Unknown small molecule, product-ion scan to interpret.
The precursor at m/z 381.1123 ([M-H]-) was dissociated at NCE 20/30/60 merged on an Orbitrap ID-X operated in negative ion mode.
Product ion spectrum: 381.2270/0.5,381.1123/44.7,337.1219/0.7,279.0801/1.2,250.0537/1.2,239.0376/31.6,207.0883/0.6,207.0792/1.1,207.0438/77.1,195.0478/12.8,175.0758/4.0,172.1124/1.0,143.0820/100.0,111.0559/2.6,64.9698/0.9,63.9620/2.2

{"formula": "C17H22N2O6S", "groups": "carboxylic acid; lactam; methoxy; sulfonamide; benzene ring", "smiles": "COCCN1CN(S(=O)(=O)c2cc(C(=O)O)cc3c2CCCC3)CC1=O"}
